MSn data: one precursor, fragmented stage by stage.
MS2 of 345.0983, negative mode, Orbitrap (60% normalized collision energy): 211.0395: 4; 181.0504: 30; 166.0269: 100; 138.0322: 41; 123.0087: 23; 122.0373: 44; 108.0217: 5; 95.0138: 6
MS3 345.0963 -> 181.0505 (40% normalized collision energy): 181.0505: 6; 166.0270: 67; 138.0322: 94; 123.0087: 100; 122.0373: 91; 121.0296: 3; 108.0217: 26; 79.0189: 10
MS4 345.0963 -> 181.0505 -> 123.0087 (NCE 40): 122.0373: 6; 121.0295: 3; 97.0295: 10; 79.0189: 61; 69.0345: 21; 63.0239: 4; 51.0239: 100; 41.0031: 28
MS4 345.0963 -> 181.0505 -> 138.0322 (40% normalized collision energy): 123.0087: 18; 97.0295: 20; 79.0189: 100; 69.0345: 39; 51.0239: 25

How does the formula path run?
C18H17O7- -(C9H8O3)-> C9H9O4- -(C3H6O)-> C6H3O3-
C18H17O7- -(C9H8O3)-> C9H9O4- -(C2H3O)-> C7H6O3-
Question: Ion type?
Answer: [M-H]-
Question: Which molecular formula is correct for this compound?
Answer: C18H18O7
Question: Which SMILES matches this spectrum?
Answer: COC(=O)c1cc(O)cc(OC)c1C(=O)c1c(O)cc(C)cc1OC
Question: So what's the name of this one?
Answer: Monomethylsulochrin
